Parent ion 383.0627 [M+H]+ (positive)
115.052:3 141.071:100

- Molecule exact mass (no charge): 382.0543
- Possible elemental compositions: C20H15ClN2O2S (+3.0 ppm), C11H14ClF2N6O3P (+8.5 ppm), C13H14N6O4S2 (+9.5 ppm); 200 CHNOPSFCl formulas within 10 ppm
- What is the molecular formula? C20H15ClN2O2S
- Can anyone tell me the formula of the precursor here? C20H16ClN2O2S+
- Major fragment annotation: 141.071 C11H9+
- Does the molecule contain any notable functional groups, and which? benzene ring, aryl chloride
- Structure, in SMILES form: c1ccc2cccc(CS(=O)Cc3nc(-c4ccccc4Cl)no3)c2c1
- Instrument: Bruker timsTOF Pro 2
- Energy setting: 40 eV
- CCS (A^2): 191.9
